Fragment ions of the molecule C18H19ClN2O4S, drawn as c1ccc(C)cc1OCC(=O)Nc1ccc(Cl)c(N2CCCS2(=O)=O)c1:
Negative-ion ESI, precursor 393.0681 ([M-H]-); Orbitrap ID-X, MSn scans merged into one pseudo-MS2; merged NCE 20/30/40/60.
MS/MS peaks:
63.9621,5% (O2S-)|90.9853,7% (C2H3O2S-)|92.0268,7%|106.0425,3%
106.0661,3% (C7H8N-)|107.0500,100% (C7H7O-)|118.0299,10% (C7H4NO-)|154.0064,53% (C7H5ClNO-)
182.0006,3% (C8H5ClNO2-)|182.0376,7%|222.0319,4% (C11H9ClNO2-)|243.0691,65% (C14H12ClN2-)
245.9993,35%|271.0998,4% (C16H16ClN2-)|285.9938,12% (C11H9ClNO4S-)|301.0741,16% (C16H14ClN2O2-)
324.9489,12%|335.0618,41% (C16H16ClN2O2S-)|393.0674,54% (C18H18ClN2O4S-)
